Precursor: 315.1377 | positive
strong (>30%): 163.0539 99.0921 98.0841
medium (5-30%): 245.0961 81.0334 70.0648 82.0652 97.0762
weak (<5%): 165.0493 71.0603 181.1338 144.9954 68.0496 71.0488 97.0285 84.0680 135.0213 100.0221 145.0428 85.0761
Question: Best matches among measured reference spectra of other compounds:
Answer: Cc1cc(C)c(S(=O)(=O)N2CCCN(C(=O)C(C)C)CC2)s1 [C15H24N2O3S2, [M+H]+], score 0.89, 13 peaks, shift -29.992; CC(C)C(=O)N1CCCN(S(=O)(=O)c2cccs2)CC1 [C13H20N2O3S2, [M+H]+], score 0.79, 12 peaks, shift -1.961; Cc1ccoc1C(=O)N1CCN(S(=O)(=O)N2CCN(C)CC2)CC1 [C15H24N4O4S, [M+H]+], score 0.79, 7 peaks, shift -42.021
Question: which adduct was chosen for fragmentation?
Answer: [M+H]+
Question: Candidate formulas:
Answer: C14H28ClFS2 (-0.2 ppm), C14H22N2O4S (+1.3 ppm), C16H24Cl2N2 (-3.9 ppm), C8H23N6O3PS (+4.5 ppm), C12H21F3N2O2S (+9.0 ppm); 48 CHNOPSFCl formulas within 10 ppm
Question: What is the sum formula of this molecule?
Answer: C14H22N2O4S
Question: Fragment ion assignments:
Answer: 245.0961 C10H17N2O3S+; 163.0539 C5H11N2O2S+; 99.0921 C5H11N2+; 98.0841 C5H10N2+; 97.0762 C5H9N2+; 82.0652 C5H8N+; 81.0334 C5H5O+; 70.0648 C4H8N+
Question: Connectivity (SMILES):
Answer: C(=O)(C(C)C)N1CCCN(S(=O)(=O)c2ccc(C)o2)CC1
Question: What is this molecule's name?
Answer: 2-methyl-1-{4-[(5-methylfuran-2-yl)sulfonyl]-1,4-diazepan-1-yl}propan-1-one
Question: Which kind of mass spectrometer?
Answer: Bruker timsTOF Pro 2
Question: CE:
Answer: 40 eV
Question: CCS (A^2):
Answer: 167.8
